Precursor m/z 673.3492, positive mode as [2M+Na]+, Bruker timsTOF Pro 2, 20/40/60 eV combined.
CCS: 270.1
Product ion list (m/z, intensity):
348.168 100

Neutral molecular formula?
C19H23N3O2
Main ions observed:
348.168 C19H23N3NaO2+
